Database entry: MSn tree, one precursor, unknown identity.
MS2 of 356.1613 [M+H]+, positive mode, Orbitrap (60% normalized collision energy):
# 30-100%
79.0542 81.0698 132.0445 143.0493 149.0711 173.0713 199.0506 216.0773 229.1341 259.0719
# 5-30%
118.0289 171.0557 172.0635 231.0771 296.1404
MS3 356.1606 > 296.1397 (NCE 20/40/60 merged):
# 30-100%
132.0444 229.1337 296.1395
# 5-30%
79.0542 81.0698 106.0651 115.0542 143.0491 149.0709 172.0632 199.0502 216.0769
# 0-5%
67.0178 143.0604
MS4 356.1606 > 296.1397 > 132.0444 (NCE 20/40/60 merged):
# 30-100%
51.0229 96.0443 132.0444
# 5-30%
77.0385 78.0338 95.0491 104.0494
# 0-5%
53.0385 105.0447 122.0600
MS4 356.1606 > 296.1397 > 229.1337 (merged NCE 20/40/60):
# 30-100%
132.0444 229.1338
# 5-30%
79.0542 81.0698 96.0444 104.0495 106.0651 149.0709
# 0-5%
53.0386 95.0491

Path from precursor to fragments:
C19H22N3O4+ -(C2H4O2)-> C17H18N3O2+
{"formula": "C19H21N3O4", "smiles": "COC(=O)Cc1cc(=O)n(-c2ccc(C(=O)N3C4CCC3CC4)cc2)[nH]1"}
